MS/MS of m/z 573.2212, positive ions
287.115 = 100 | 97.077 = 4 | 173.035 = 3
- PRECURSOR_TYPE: [2M+H]+
- Which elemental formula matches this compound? C14H14N4O3
- Ion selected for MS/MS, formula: C28H29N8O6+
- Moieties: amide; lactam; benzene ring
- Annotation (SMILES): O=C1CCN(C(=O)c2ccc(-c3ncon3)cc2)CCN1
- MS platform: Bruker timsTOF Pro 2
- Which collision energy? 20 eV
- CCS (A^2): 229.2
